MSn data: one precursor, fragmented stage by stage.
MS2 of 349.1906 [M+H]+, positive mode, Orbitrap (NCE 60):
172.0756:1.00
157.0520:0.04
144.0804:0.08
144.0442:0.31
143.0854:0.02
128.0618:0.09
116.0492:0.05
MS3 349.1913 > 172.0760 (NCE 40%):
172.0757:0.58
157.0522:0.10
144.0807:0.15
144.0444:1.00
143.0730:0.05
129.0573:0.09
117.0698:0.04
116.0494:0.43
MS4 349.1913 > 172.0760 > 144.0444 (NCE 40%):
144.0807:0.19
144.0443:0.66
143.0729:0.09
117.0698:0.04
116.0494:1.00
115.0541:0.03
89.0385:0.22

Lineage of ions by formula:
C22H25N2O2+ -(C11H15NO)-> C11H10NO+ -(C2H4)-> C9H6NO+
Formula	C22H24N2O2
Smiles	CCn1cc(C(=O)NCC2(C(O)c3ccccc3)CC2)c2ccccc21
